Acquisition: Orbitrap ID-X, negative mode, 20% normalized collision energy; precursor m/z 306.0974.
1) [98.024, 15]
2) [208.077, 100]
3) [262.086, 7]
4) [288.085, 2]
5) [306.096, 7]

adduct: [M-H]-
neutral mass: 307.1042
formula: C16H18FNO2S
smiles: CC(O)(CNC(=O)Cc1ccc(F)cc1)Cc1ccsc1
name: 2-(4-fluorophenyl)-N-{2-hydroxy-2-[(thiophen-3-yl)methyl]propyl}acetamide
